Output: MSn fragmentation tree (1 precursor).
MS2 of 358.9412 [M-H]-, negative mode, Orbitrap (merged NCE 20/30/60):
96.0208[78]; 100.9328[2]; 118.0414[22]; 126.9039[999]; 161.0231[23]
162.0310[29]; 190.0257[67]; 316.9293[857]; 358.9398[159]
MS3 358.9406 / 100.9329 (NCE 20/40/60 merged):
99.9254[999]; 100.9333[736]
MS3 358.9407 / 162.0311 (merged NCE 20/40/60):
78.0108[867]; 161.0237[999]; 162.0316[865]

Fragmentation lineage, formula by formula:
C12H8IO5-, minus C3H2IO2 gives C9H6O3-
Formula	C12H9IO5
Smiles	CC(=O)Oc1cc(O)c(I)c2oc(C)cc(=O)c12
